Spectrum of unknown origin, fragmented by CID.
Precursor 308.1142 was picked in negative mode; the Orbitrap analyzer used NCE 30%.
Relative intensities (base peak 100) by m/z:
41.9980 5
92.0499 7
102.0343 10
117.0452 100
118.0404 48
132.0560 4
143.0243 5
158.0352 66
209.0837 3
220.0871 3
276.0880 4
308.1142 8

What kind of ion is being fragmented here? [M-H]-
Monoisotopic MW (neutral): 309.1226
What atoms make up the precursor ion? C16H14N5O2-
Formula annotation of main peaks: 158.0352 C8H4N3O-; 143.0243 C8H3N2O-; 132.0560 C7H6N3-; 118.0404 C6H4N3-; 117.0452 C7H5N2-; 102.0343 C7H4N-; 92.0499 C6H6N-; 41.9980 CNO-
m/z 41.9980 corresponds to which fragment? CNO-
Lost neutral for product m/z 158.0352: C8H10N2O
Any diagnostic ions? 41.9980 = cyanate
What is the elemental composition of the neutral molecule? C16H15N5O2
What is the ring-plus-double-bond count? 12
Structural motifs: amide, methoxy, benzene ring
Compound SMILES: COc1ccccc1C=NNC(=O)Cn1nc2ccccc2n1
